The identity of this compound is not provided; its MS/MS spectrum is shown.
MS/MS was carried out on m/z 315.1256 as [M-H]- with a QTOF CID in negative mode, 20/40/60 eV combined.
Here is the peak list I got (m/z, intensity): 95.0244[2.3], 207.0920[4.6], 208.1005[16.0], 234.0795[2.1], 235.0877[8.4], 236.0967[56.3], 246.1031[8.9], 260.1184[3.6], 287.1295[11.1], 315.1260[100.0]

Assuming [M-H]-, what neutral mass results? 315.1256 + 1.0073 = 316.1329 Da.
A 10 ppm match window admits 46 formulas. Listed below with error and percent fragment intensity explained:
C19H16N4O +1.5 ppm, 100%
C9H14F2N10O +2.7 ppm, 100%
C11H20N6O3S +3.5 ppm, 100%
C17H21N2O2P -3.8 ppm, 100%
Parsimony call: C19H16N4O (+1.5 ppm, RDBE 14) beats C9H14F2N10O, which covers the fragments equally but needs more heteroatom kinds.
Given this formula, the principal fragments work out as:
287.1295 C18H15N4-, loss of carbon monoxide (CO)
236.0967 C15H12N2O-, loss of C4H3N2
235.0877 C15H11N2O-, loss of C4H4N2
208.1005 C14H12N2-, loss of C5H3N2O
207.0920 C14H11N2-, loss of C5H4N2O
Portions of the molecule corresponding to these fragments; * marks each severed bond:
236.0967 *Oc1ccc(-c2nc3c(C)ccc(C)c3[nH]2)cc1
235.0877 *Oc1ccc(-c2nc3c(C)ccc(C)c3[nH]2)cc1
Structure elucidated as Cc1ccc(C)c2[nH]c(-c3ccc(Oc4cnccn4)cc3)nc12; its formula is C19H16N4O.
